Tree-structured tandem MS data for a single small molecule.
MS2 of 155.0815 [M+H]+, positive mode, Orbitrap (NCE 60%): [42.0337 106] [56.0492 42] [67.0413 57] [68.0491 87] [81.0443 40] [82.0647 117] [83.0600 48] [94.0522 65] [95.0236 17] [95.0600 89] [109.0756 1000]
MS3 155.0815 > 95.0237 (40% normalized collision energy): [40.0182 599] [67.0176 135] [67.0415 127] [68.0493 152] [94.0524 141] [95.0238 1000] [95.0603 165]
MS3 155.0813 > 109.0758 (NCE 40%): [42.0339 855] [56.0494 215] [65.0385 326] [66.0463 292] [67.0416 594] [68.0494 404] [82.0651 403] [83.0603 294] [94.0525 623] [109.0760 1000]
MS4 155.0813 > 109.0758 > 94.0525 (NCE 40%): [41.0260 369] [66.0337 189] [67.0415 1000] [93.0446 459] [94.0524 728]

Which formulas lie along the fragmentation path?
C7H11N2O2+ -(C3H8O)-> C4H3N2O+
C7H11N2O2+ -(CH2O2)-> C6H9N2+ -(CH3)-> C5H6N2+
Question: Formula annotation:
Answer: C7H10N2O2
Question: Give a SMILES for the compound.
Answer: CC(C(=O)O)c1ccnn1C
